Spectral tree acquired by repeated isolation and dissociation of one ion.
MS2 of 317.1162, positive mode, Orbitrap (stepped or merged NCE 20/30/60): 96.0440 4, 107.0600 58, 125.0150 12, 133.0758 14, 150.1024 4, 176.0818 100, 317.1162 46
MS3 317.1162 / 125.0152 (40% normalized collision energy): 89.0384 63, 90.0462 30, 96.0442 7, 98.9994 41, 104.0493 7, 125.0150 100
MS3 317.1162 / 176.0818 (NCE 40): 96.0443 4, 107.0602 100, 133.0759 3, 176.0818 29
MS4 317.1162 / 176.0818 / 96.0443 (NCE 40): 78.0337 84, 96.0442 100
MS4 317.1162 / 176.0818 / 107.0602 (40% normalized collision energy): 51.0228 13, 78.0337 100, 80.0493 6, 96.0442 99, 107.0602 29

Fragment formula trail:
C16H18ClN4O+, minus C9H12N4O gives C7H6Cl+
C16H18ClN4O+, minus C7H8ClN gives C9H10N3O+, minus C4H4N2 gives C5H6NO+
C16H18ClN4O+, minus C7H8ClN gives C9H10N3O+, minus C3H3NO gives C6H7N2+
Adduct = [M+H]+
Formula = C16H17ClN4O
Smiles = c1cccc(N2CC(NC(=O)NCc3ccc(Cl)cc3)C2)n1
